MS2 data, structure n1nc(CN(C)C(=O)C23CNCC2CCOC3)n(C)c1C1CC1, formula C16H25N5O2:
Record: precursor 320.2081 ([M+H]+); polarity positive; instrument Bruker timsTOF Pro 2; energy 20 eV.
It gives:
strong (>30%): 167.130 320.209
medium (5-30%): 179.130
weak (<5%): 124.088 136.087 154.085
CCS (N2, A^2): 176.2
